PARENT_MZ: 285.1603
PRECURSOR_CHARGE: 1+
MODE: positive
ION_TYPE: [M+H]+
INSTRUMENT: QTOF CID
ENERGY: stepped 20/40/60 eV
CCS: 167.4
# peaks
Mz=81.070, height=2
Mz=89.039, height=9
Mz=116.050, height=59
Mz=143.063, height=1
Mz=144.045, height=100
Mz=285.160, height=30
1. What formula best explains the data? C17H20N2O2
2. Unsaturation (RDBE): 9
3. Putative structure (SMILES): O=C(c1ccc2cc[nH]c2c1)N1CCOC2CCCCC21
